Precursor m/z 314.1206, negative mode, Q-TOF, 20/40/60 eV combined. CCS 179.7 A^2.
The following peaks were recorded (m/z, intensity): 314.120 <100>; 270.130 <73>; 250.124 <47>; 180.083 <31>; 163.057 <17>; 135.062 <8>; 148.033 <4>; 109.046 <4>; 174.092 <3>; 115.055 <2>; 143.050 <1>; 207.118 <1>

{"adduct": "[M-H]-", "formula": "C18H18FNO3", "fragments": "270.130 C17H17FNO-; 180.083 C10H11FNO-; 163.057 C10H8FO-; 148.033 C9H5FO-; 135.062 C9H8F-; 109.046 C7H6F-", "smiles": "O=C(NCc1ccc(C(=O)O)cc1)C(C)Cc1cccc(F)c1", "name": "4-({2-[(3-fluorophenyl)methyl]propanamido}methyl)benzoic acid"}
